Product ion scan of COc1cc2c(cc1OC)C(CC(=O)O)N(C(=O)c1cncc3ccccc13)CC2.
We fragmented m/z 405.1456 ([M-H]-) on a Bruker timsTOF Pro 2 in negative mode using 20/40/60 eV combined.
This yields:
101.039/2% C8H5-;
128.051/55% C9H6N-;
146.036/3% C9H6O2-;
147.045/44% C9H7O2-;
162.069/20% C10H10O2-;
361.157/100% C22H21N2O3-;
405.148/29% C23H21N2O5-
CCS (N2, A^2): 199.6
